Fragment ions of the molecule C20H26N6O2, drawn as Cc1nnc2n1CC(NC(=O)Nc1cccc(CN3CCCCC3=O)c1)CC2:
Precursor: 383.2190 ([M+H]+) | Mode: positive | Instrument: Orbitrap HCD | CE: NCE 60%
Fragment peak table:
tall, >30%: [179.0928 [C8H11N4O+] 106.0649 [C7H8N+] 136.0868 [C7H10N3+] 134.0711 [C7H8N3+]]
medium, 5-30%: [132.0442 [C8H6NO+] 195.0876 79.0540 [C6H7+] 68.0492 [C4H6N+] 110.0711 [C5H8N3+] 153.1132 [C7H13N4+] 84.0804 [C5H10N+]]
short, <5%: [69.0444 [C3H5N2+] 97.0632 [C4H7N3+] 144.0806 [C10H10N+] 129.0571 [C9H7N+] 152.0815 95.0603 [C5H7N2+] 84.0553 [C3H6N3+] 202.0863 [C12H12NO2+] 98.0711 [C4H8N3+]]
